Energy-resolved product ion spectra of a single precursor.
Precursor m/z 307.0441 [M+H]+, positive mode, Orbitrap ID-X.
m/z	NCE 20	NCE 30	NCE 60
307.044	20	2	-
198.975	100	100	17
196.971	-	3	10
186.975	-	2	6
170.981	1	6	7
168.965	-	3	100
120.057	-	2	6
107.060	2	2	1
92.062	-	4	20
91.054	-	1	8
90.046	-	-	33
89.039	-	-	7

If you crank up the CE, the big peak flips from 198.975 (C8H8BrO+) to 168.965 (C7H6Br+).
Fragments	198.975 C8H8BrO+; 168.965 C7H6Br+; 92.062 C7H8+; 90.046 C7H6+
Formula	C14H15BrN2O
Smiles	c1c(Br)ccc(OC)c1CNCc1ccccn1
Name	1-(5-bromo-2-methoxyphenyl)-N-(pyridin-2-ylmethyl)methanamine
